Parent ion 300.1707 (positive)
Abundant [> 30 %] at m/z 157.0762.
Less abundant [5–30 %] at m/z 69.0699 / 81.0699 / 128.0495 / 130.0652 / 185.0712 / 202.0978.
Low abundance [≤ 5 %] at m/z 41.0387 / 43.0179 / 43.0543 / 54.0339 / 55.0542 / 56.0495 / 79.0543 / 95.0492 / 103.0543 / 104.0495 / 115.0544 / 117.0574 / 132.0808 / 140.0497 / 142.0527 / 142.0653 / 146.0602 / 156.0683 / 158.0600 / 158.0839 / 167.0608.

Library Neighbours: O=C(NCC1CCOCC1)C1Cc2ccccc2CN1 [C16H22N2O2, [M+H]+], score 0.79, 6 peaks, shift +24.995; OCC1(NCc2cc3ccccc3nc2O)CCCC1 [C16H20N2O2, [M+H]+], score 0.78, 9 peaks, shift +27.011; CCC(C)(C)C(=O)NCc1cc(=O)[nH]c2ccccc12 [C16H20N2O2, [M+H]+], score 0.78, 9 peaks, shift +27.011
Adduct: [M+H]+
Neutral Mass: 299.1634
Formula: C17H21N3O2
Precursor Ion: C17H22N3O2+
Fragments: 157.0762 C10H9N2+, 81.0699 C6H9+, 69.0699 C5H9+
Smiles: C1CC(C)(NC(=O)Cc2cnn(-c3ccccc3)c2)CCO1
Instrument: Orbitrap ID-X
Collision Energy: NCE 60
